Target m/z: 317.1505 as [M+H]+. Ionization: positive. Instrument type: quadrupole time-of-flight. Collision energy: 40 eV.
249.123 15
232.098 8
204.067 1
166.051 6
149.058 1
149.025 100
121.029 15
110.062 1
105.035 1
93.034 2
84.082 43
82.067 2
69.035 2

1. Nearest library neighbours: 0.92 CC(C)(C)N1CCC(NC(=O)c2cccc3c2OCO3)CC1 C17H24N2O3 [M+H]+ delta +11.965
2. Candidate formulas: C10H20N8O2S (+0.7 ppm), C10H17F5N6 (-0.8 ppm), C17H20N2O4 (+2.9 ppm); 46 CHNOPSFCl formulas within 10 ppm
3. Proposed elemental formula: C17H20N2O4
4. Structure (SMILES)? O=C(O)c1ccc(C(=O)NC2CCN(C(=O)C3CC3)CC2)cc1
5. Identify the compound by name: 4-[(1-cyclopropanecarbonylpiperidin-4-yl)carbamoyl]benzoic acid
